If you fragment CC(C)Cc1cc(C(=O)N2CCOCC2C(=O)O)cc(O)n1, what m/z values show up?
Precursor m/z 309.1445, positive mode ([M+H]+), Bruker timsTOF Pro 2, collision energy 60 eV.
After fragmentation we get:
intense (above 30% of base peak): 79.0548, 91.0421 [C6H5N+], 91.0555, 94.0293 [C5H4NO+], 105.0705, 107.0375 [C6H5NO+], 108.0449 [C6H6NO+], 109.0529 [C6H7NO+], 137.0475 [C7H7NO2+], 151.0995 [C9H13NO+], 153.0424 | moderate (5-30%): 77.0390, 80.0506 [C5H6N+], 84.0811, 86.0605 [C4H8NO+], 120.0449 [C7H6NO+]
